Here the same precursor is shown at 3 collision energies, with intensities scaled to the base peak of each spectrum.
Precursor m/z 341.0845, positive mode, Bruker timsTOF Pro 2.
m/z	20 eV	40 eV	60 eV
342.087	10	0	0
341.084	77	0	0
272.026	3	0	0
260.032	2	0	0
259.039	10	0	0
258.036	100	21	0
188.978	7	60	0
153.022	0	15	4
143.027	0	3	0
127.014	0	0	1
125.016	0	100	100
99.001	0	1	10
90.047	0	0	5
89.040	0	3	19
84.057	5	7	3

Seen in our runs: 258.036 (C11H13ClNO2S+) tops the low-energy scan, 125.016 (C7H6Cl+) tops the high-energy scan.
ADDUCT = [M+H]+
FRAGMENTS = 258.036 C11H13ClNO2S+; 188.978 C7H6ClO2S+; 153.022 C5H5N4S+; 125.016 C7H6Cl+; 89.040 C7H5+
FORMULA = C14H17ClN4O2S
SMILES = Cc1ccc(S(=O)(=O)N2CCCC2c2nncn2C)cc1Cl
